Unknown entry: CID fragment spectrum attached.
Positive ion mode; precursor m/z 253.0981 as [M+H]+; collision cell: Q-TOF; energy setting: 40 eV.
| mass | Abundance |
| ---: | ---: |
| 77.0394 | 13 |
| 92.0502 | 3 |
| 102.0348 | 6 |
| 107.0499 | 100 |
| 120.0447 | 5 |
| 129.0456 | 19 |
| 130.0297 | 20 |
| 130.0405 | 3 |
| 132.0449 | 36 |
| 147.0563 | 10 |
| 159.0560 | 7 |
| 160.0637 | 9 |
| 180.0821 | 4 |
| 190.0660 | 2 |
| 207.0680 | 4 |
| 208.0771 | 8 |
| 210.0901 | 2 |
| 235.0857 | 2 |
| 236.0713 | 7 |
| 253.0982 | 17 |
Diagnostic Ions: 107.0499 = hydroxybenzyl; 77.0394 = phenyl
Formula: C15H12N2O2
Rdbe: 11
Np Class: Alkaloids / Anthranilic acid alkaloids / Quinazoline alkaloids
Name: 2-(4-hydroxybenzyl)quinazolin-4(3H)-one
Smiles: c1cc(O)ccc1Cc1nc2ccccc2c(=O)[nH]1
